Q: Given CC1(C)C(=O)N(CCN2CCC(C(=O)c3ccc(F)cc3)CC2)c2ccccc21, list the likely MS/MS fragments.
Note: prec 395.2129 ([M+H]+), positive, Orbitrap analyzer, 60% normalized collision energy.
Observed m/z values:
118.0652 13
131.0730 6
132.0808 5
144.0810 4
145.0887 20
160.1121 100
173.0838 7
188.1071 75
